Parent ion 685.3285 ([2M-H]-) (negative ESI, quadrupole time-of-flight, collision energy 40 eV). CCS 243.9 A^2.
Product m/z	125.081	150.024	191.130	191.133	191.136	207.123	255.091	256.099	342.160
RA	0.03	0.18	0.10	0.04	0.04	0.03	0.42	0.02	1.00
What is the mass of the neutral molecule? 343.1678. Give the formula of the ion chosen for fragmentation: C28H49N10O6S2-. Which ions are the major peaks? 342.160 C14H24N5O3S-; 191.130 C10H15N4-; 150.024 C4H8NO3S-. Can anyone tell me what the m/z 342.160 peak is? C14H24N5O3S-. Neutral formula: C14H25N5O3S. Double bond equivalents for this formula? 5. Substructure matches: tertiary amine, sulfonamide, piperidine, morpholine. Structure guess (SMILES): CCc1nc(CN2CCCC(S(=O)(=O)N3CCOCC3)C2)n[nH]1.
